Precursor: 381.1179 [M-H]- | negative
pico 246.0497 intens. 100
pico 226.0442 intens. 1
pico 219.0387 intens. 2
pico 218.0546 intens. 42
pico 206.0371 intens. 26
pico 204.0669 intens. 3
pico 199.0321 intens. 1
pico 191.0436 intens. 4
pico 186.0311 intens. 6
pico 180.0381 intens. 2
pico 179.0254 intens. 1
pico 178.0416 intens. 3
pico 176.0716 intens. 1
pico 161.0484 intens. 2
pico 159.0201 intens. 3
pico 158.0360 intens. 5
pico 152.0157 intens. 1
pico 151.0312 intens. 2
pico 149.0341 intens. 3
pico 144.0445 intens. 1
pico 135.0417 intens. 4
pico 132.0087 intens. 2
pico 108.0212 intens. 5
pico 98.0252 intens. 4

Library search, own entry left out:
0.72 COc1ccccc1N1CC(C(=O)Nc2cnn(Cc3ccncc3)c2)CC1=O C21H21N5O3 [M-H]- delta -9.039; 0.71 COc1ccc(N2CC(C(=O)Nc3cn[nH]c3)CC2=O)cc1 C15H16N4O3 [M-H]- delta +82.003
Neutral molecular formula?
C17H17F3N4O3
Deduce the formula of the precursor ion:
C17H16F3N4O3-
Write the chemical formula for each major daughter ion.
246.0497 C9H7F3N3O2-, 218.0546 C8H7F3N3O-, 206.0371 C9H5FN3O2-, 191.0436 C7H6F3N2O-, 186.0311 C9H4N3O2-, 159.0201 C8H3N2O2-, 158.0360 C8H4N3O-, 98.0252 C4H4NO2-
Library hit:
1-(2-methoxyphenyl)-5-oxo-N-[1-(2,2,2-trifluoroethyl)-1H-pyrazol-4-yl]pyrrolidine-3-carboxamide
Structure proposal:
COc1ccccc1N1CC(C(=O)Nc2cnn(CC(F)(F)F)c2)CC1=O
Instrument:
Bruker timsTOF Pro 2
Collision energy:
40 eV
CCS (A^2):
191.1
